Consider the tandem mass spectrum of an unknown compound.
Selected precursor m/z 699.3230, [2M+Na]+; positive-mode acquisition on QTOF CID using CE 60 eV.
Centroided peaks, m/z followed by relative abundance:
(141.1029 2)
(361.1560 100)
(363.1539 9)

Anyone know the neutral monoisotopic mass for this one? 338.1664. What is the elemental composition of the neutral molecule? C17H26N2O3S. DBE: 6. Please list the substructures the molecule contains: lactam; sulfone; tertiary amine; benzene ring. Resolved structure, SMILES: CC(C)(C)c1ccc(S(=O)(=O)CCN2CCNC(=O)CC2)cc1.
